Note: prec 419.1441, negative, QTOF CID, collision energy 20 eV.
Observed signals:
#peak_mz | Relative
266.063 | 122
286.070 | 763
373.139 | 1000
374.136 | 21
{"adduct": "[M+HCOO]-", "candidate_formulas": "C17H21F3N2O4 (+1.5 ppm), C15H29F2O4PS (-8.9 ppm), C11H20FN10O2P (-8.9 ppm), C13H26O12 (+9.3 ppm), C18H20ClFN6 (+9.9 ppm); 103 CHNOPSFCl formulas within 10 ppm", "formula": "C17H21F3N2O4", "fragments": "373.139 C17H20F3N2O4-; 286.070 C13H11F3NO3-; 266.063 C13H10F2NO3-", "smiles": "O=C(CCC(=O)N1CCOCC1)NCc1cccc(OCC(F)(F)F)c1", "name": "4-(morpholin-4-yl)-4-oxo-N-{[3-(2,2,2-trifluoroethoxy)phenyl]methyl}butanamide"}
